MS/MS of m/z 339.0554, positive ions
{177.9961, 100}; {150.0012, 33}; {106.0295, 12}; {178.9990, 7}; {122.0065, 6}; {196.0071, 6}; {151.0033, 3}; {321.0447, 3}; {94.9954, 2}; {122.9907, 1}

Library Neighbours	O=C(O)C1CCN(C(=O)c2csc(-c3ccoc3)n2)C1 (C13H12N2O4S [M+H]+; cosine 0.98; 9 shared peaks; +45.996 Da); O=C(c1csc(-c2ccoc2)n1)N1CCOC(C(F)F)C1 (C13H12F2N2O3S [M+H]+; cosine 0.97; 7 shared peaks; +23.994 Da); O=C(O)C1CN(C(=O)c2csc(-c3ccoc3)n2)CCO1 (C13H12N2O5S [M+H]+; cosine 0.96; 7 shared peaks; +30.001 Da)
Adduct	[M+H]+
Formula	C16H10N4O3S
Precursor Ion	C16H11N4O3S+
Fragments	177.9961 C8H4NO2S+, 150.0012 C7H4NOS+, 122.0065 C6H4NS+
Smiles	O=C(Nc1cccc(-c2nnco2)c1)c1csc(-c2ccoc2)n1
Instrument	Bruker timsTOF Pro 2
Collision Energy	40 eV
Ccs	183.3
